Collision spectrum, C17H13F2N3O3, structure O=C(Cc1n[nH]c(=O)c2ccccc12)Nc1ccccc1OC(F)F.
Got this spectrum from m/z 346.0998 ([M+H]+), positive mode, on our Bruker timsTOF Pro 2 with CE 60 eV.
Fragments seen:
30-100%	77.0390 103.0546
5-30%	102.0468 130.0418 131.0495 131.0609 159.0561
